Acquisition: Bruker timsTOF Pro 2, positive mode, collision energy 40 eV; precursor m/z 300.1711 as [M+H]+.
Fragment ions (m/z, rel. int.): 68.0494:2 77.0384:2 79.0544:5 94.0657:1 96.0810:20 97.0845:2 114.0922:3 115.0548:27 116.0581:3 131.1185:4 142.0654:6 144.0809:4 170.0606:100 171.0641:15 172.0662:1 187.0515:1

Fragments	170.0606 C11H8NO+; 144.0809 C10H10N+; 142.0654 C10H8N+; 131.1185 C6H15N2O+; 114.0922 C6H12NO+; 96.0810 C6H10N+; 79.0544 C6H7+
Formula	C17H21N3O2
Name	rac-N-{[(1R,2R,4S)-4-amino-2-hydroxycyclopentyl]methyl}-5-phenyl-1H-pyrrole-2-carboxamide
Smiles	NC1CC(O)C(CNC(=O)c2ccc(-c3ccccc3)[nH]2)C1
